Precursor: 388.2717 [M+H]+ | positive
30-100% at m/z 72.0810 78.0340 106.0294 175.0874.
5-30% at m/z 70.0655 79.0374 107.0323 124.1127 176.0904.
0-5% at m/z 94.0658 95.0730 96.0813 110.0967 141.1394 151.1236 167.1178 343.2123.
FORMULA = C21H33N5O2
FRAGMENTS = 175.0874 C10H11N2O+, 124.1127 C8H14N+, 106.0294 C6H4NO+, 78.0340 C5H4N+, 72.0810 C4H10N+
NAME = (2S)-N-({1-[2-(dimethylamino)ethyl]piperidin-4-yl}methyl)-1-(pyridine-2-carbonyl)pyrrolidine-2-carboxamide
SMILES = CN(C)CCN1CCC(CNC(=O)C2CCCN2C(=O)c2ccccn2)CC1
INSTRUMENT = Bruker timsTOF Pro 2
COLLISION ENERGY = 60 eV
CCS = 189.3
